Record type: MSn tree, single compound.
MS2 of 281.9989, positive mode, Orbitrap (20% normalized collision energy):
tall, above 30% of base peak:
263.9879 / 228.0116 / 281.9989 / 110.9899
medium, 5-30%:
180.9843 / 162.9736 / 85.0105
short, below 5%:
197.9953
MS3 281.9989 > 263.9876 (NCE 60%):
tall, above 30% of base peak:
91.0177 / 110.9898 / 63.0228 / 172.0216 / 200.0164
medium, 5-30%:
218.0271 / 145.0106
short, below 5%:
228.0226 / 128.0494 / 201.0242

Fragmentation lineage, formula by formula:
C12H9ClNO3S+ -(H2O)-> C12H7ClNO2S+
ADDUCT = [M+H]+
FORMULA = C12H8ClNO3S
SMILES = O=C(O)c1ccc(Cl)c(NC(=O)c2cccs2)c1
NAME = 4-chloro-3-(thiophene-2-amido)benzoic acid
